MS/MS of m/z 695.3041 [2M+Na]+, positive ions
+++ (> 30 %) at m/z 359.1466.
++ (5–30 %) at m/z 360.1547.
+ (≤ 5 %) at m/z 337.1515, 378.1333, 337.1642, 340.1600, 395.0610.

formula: C19H20N4O2
instrument: Bruker timsTOF Pro 2
collision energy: 20 eV
ccs: 254.2
